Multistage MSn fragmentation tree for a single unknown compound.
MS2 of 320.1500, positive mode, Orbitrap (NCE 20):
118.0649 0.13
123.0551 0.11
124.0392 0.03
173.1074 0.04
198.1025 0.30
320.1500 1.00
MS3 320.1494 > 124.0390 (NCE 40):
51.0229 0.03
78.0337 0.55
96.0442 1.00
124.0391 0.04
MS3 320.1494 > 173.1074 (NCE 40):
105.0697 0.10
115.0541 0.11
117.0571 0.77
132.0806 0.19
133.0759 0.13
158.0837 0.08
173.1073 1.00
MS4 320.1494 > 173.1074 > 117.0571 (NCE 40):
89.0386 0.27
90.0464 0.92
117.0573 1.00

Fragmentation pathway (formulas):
C18H18N5O+ -(C7H5N3O)-> C11H13N2+
Note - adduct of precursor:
[M+H]+
Suggest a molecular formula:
C18H17N5O
Proposed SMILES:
Cc1nn(-c2ccccc2)c(C)c1C=NNC(=O)c1ccccn1
